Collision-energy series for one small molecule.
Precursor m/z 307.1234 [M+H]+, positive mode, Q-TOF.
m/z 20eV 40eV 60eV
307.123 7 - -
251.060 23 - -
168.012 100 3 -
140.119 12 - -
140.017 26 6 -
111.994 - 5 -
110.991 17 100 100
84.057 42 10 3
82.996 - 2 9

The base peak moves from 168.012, C7H6NO2S+, at the lowest energy to 110.991, C5H3OS+, at the highest.
Q: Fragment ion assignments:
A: 251.060 C10H11N4O2S+; 168.012 C7H6NO2S+; 140.119 C7H14N3+; 140.017 C6H6NOS+; 110.991 C5H3OS+; 84.057 C3H6N3+
Q: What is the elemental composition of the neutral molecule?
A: C14H18N4O2S
Q: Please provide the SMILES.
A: CC(C)(C)n1cc(NC(=O)CNC(=O)c2ccsc2)cn1
